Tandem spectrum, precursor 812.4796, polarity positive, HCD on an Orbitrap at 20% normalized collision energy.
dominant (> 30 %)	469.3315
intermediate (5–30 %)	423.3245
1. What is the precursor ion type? [M+NH4]+
2. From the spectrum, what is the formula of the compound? C42H66O14
3. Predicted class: Lipids and lipid-like molecules > Prenol lipids > Terpene glycosides
4. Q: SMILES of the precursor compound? CC1OC(OC2CCC3(C)C(CCC4(C)C3CC=C3C5CC(C)(C)CCC5(C(=O)OC5OC(CO)C(O)C(O)C5O)CCC34C(=O)O)C2(C)C)C(O)C(O)C1O
5. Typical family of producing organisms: Rubiaceae
